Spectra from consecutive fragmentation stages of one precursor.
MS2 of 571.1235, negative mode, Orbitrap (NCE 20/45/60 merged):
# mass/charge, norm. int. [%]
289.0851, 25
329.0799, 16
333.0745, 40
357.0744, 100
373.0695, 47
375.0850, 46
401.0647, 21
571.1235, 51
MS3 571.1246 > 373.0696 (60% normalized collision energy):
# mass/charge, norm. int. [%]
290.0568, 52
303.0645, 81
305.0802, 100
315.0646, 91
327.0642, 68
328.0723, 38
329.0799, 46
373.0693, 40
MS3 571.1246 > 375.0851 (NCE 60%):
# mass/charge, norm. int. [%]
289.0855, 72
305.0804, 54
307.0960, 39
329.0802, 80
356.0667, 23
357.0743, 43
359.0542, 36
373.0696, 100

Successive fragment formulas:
C31H23O11- -(C9H10O5)-> C22H13O6-
C31H23O11- -(C9H8O5)-> C22H15O6-
1. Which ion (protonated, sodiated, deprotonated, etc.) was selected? [M-H]-
2. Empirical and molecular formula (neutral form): C31H24O11
3. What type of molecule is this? 1-benzopyrans
4. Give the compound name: Xanthoquinodin A1
5. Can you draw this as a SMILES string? COC(=O)C12Oc3cc4c(c(O)c3C(O)=C1C(=O)CCC2O)C1C=CC2(C4)C(=O)c3cc(C)cc(O)c3C(O)=C2C1=O
